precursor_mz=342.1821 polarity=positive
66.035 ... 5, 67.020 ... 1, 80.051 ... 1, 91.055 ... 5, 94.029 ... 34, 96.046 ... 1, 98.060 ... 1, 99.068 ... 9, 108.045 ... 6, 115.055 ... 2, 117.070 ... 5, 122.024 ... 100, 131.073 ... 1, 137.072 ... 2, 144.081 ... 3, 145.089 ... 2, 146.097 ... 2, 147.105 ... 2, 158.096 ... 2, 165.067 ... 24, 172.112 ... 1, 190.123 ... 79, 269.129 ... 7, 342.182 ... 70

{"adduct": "[M+H]+", "formula": "C19H23N3O3", "fragments": "190.123 C12H16NO+, 122.024 C6H4NO2+, 94.029 C5H4NO+", "smiles": "CN(CC1OCCN(C)C1c1ccccc1)C(=O)c1cc[nH]c(=O)c1", "name": "N-methyl-N-{[(2S,3S)-4-methyl-3-phenylmorpholin-2-yl]methyl}-2-oxo-1,2-dihydropyridine-4-carboxamide", "instrument": "Bruker timsTOF Pro 2", "collision_energy": "20/40/60 eV combined", "ccs": "185.7"}
